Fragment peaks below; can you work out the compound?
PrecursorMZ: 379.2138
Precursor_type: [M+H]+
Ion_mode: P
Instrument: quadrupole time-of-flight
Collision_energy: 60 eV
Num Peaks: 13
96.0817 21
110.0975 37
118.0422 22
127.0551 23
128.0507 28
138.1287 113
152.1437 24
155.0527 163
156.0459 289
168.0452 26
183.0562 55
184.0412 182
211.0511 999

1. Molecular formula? C22H26N4O2
2. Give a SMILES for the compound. c1cccc2oc(-c3n[nH]cc3C(=O)N3CCCC4(CCN(C)CC4)C3)cc12
3. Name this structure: 2-[3-(1-benzofuran-2-yl)-1H-pyrazole-4-carbonyl]-9-methyl-2,9-diazaspiro[5.5]undecane
